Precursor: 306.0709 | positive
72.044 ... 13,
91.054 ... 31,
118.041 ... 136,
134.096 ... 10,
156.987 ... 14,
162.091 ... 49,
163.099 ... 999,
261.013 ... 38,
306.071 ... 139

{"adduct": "[M+H]+", "formula": "C16H16ClNOS", "fragments": "261.013 C14H10ClOS+, 163.099 C10H13NO+, 162.091 C10H12NO+, 91.054 C7H7+", "neutral_losses": "C2H7N (dimethylamine or ethylamine) to 261.013", "smiles": "CCNC(=O)c1ccc(CSc2ccc(Cl)cc2)cc1", "instrument": "Orbitrap ID-X", "collision_energy": "NCE 30%"}
